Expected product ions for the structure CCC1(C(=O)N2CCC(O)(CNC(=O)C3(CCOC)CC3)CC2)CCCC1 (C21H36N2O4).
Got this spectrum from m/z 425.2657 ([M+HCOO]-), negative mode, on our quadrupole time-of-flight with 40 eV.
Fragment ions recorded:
110.0609:7% "C6H8NO-"; 140.1081:36% "C8H14NO-"; 168.1395:11% "C10H18NO-"; 178.0870:18% "C10H12NO2-"; 206.1534:2% "C13H20NO-"; 210.1133:11% "C11H16NO3-"; 218.1545:7% "C14H20NO-"; 329.2221:10% "C20H29N2O2-"; 347.2342:100% "C20H31N2O3-"; 361.2454:3%; 379.2612:46% "C21H35N2O4-"; 380.2730:3%
Collision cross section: 210.8
